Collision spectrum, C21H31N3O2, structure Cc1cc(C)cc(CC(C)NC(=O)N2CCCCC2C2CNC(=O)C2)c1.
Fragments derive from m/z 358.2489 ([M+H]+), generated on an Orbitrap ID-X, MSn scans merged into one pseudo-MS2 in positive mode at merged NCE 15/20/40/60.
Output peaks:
+++ [over 30%]: [152.1068 169.1334]
++ [5 to 30%]: [55.0542 67.0541 84.0806 124.1119]
+ [up to 5%]: [55.0178 70.0650 79.0541 81.0697 82.0650 96.0806]
